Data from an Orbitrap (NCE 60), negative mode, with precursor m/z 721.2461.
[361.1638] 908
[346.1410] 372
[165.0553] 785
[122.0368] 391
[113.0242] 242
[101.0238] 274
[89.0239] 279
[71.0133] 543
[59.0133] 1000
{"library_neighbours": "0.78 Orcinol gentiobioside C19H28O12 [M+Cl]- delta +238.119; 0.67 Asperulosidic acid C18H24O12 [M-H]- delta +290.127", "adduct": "[M+Cl]-", "formula": "C32H46O16", "fragments": "122.0368 C7H6O2-, 101.0238 C4H5O3-, 89.0239 C3H5O3-, 71.0133 C3H3O2-, 59.0133 C2H3O2-", "diagnostic_ions": "113.0242 = hexuronic-acid or hexose ring fragment, 59.0133 = acetate or sugar cross-ring ion", "class": "Lignans, neolignans and related compounds / Lignan glycosides", "smiles": "COc1cc(CC(COC2OC(CO)C(O)C(O)C2O)C(COC2OC(CO)C(O)C(O)C2O)Cc2ccc(O)c(OC)c2)ccc1O", "name": "Secoisolariciresinol diglucoside"}
